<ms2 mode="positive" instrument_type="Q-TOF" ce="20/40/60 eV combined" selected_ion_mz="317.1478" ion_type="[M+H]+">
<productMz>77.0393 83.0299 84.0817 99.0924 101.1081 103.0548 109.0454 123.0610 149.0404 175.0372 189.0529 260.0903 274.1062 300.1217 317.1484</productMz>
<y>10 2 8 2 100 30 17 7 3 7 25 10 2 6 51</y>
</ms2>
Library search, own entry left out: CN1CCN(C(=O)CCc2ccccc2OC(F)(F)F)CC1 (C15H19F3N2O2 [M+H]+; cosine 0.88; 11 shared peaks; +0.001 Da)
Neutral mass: 316.1399
Formula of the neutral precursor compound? C15H19F3N2O2
Major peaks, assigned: 260.0903 C12H13F3NO2+, 189.0529 C9H8F3O+, 175.0372 C8H6F3O+, 101.1081 C5H13N2+, 84.0817 C5H10N+
Detected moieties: amide, secondary amine, benzene ring, piperazine, trifluoromethyl
Which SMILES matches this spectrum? C1(C)CNCCN1C(=O)CCc1ccccc1OC(F)(F)F
